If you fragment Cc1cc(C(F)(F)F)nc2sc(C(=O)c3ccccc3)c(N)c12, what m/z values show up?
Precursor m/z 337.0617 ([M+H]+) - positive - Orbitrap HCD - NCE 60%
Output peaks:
(95.0488 36%);(105.0332 100%);(105.0444 16%);(204.0087 20%);(231.0197 66%);(239.0084 39%);(259.0145 52%);(337.0611 11%)
